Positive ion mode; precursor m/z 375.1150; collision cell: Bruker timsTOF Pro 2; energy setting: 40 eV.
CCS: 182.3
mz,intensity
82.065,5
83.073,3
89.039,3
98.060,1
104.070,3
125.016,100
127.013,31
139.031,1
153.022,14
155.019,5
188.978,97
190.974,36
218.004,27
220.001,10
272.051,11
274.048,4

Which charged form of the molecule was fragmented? [M+H]+. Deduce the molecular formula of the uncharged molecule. C16H23ClN2O4S. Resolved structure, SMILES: CCN(CC(=O)O)C1CCN(S(=O)(=O)c2cccc(C)c2Cl)CC1.
